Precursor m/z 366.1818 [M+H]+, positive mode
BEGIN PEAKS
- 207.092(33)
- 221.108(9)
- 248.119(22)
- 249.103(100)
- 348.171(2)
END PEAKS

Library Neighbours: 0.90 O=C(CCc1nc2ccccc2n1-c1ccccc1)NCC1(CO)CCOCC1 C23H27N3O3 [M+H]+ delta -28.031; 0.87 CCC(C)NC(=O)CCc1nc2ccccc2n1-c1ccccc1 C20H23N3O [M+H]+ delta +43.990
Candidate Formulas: C21H23N3O3 (+1.6 ppm), C10H26ClF2N7O3 (-2.3 ppm), C10H25F2N5O7 (+6.4 ppm), C21H26ClF2N (+6.4 ppm); 55 CHNOPSFCl formulas within 10 ppm
Formula: C21H23N3O3
Fragments: 249.103 C16H13N2O+, 248.119 C16H14N3+, 207.092 C14H11N2+
Groups: amide, alcohol, benzene ring, imidazole
Smiles: O=C(CCc1nc2ccccc2n1-c1ccccc1)NC1(CO)CCOC1
Instrument: Bruker timsTOF Pro 2
Collision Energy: 40 eV
Ccs: 193.1
